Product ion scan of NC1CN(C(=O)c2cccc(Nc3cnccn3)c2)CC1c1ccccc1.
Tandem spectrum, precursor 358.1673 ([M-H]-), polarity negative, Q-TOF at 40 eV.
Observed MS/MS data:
strong (>30%): 254.106 [C13H12N5O-] 358.168 [C21H20N5O-]
medium (5-30%): 169.065 170.073 [C10H8N3-] 225.078 [C12H9N4O-] 227.094 [C12H11N4O-] 341.141 [C21H17N4O-] 356.152
Collision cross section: 202.5
